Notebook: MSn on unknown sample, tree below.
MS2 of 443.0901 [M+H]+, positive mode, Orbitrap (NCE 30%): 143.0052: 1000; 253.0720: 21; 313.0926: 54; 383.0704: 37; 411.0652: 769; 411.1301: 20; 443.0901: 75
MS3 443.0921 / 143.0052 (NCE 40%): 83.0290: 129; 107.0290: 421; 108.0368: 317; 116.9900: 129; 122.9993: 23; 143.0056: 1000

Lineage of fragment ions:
C21H17ClFN4O4+, minus C14H12N4O4 gives C7H5ClF+
Q: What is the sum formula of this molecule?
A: C21H16ClFN4O4
Q: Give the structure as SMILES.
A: COC(=O)c1cccc(-n2ccn3c(=O)n(Cc4c(F)cccc4Cl)nc3c2=O)c1C
